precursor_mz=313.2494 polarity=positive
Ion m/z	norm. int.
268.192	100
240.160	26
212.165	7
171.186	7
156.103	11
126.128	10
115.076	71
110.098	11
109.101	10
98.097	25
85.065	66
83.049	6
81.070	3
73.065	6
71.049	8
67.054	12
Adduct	[M+H]+
Neutral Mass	312.2413
Candidate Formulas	C17H32N2O3 (+2.7 ppm), C15H29FN6 (-5.3 ppm), C17H32F4 (-6.1 ppm), C10H29FN8O2 (+7.6 ppm), C12H30F2N6O (-8.9 ppm)
Formula	C17H32N2O3
Fragments	268.192 C15H26NO3+, 240.160 C13H22NO3+, 156.103 C8H14NO2+, 115.076 C6H11O2+, 110.098 C7H12N+, 98.097 C6H12N+, 85.065 C5H9O+, 67.054 C5H7+
Neutral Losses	C2H7N (dimethylamine or ethylamine) to 268.192
Name	1-{2-[2-(dimethylamino)ethyl]-6-methylpiperidin-1-yl}-2-[(oxolan-2-yl)methoxy]ethan-1-one
Smiles	CC1CCCC(CCN(C)C)N1C(=O)COCC1CCCO1
Instrument	Bruker timsTOF Pro 2
Collision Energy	40 eV
Ccs	173.9
